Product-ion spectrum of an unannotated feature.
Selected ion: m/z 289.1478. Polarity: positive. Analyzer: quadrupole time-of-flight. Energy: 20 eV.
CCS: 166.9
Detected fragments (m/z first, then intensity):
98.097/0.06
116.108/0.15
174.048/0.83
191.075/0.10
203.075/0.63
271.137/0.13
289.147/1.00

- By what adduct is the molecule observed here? [M+H]+
- Formula: C12H18F2N4O2
- What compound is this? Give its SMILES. CC(C)(O)C1CN(C(=O)Nc2ccn(CC(F)F)n2)C1
